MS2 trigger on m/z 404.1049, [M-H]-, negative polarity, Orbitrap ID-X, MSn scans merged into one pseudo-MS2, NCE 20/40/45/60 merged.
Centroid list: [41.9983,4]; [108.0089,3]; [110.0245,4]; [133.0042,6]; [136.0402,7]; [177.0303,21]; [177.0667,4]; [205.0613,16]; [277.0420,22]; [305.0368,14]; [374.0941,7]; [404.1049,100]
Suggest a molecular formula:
C19H17F2N3O5
Class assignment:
Pyridinecarboxylic acids and derivatives
Give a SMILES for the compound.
CC1COC2Cn3cc(C(=O)NCc4ccc(F)cc4F)c(=O)c(O)c3C(=O)N12
Q: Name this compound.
Cabotegravir
